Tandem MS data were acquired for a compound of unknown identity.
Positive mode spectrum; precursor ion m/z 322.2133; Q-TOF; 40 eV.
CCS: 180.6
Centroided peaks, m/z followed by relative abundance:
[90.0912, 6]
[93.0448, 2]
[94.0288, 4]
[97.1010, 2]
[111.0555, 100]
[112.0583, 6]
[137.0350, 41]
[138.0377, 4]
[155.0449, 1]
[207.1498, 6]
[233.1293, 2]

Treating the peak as [M+H]+ leaves a neutral of 322.2133 - 1.0073 = 321.2060 Da.
Formula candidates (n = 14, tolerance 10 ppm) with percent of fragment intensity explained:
C17H27N3O3 +2.4 ppm, 94%
C15H32NO4P -2.7 ppm, 91%
C15H24FN7 -5.3 ppm, 69%
C11H28N7O2P +5.6 ppm, 67%
Since C17H27N3O3 explains more fragment intensity than any rival, it was chosen (+2.4 ppm, RDBE 6).
Fragment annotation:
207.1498 C12H19N2O+, loss of C5H9NO2
137.0350 C6H5N2O2+, loss of C11H23NO
111.0555 C5H7N2O+, loss of C12H21NO2
94.0288 C5H4NO+, loss of C12H24N2O2
90.0912 C4H12NO+, loss of C13H16N2O2
Result: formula C17H27N3O3, SMILES CCC(CO)NC(=O)Nc1ncccc1OCC1CCCCC1
